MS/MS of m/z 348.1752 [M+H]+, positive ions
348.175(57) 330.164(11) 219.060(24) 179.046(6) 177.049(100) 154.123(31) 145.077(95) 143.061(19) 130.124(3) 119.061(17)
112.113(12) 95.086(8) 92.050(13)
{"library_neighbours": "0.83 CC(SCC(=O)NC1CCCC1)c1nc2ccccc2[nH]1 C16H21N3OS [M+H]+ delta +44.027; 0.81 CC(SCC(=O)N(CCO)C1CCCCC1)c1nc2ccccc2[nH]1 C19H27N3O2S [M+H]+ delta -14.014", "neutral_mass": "347.1667", "formula": "C18H25N3O2S", "precursor_ion": "C18H26N3O2S+", "fragments": "177.049 C9H9N2S+, 154.123 C9H16NO+, 145.077 C9H9N2+", "smiles": "[nH]1c(C(C)SCC(=O)NCC2(O)CCCCC2)nc2ccccc12", "instrument": "Bruker timsTOF Pro 2", "collision_energy": "stepped 20/40/60 eV", "ccs": "188.7"}
